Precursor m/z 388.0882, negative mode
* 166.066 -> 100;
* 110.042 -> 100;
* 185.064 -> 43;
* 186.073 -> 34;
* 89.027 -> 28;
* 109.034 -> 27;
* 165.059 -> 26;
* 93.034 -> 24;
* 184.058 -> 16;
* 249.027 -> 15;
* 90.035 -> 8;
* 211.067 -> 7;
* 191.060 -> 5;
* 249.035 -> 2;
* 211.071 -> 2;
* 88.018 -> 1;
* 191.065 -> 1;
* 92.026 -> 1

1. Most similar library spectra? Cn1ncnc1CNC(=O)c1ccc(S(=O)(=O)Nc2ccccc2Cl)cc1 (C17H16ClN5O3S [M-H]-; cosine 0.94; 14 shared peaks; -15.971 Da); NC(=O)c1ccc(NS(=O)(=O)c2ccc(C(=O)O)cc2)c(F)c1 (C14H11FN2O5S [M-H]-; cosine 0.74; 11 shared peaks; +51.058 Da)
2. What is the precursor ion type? [M-H]-
3. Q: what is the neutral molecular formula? C17H16FN5O3S
4. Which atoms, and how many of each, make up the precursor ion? C17H15FN5O3S-
5. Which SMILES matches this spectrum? Cn1ncnc1CNC(=O)c1ccc(S(=O)(=O)Nc2ccccc2F)cc1
6. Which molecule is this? 4-[(2-fluorophenyl)sulfamoyl]-N-[(1-methyl-1H-1,2,4-triazol-5-yl)methyl]benzamide
7. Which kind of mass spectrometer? Bruker timsTOF Pro 2
8. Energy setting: 60 eV
9. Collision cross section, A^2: 195.1
